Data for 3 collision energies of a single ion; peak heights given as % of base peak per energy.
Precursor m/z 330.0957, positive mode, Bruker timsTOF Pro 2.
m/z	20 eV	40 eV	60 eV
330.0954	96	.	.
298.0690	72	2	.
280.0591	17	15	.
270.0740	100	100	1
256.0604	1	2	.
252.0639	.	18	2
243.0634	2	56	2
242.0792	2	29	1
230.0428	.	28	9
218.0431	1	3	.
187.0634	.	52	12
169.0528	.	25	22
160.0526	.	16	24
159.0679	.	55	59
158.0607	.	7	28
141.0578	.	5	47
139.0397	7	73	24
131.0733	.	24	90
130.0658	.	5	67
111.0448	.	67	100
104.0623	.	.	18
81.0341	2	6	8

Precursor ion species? [M+H]+
Candidate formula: C15H14F3NO4
What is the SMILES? COCc1ccc(C(=O)Nc2cccc(OCC(F)(F)F)c2)o1
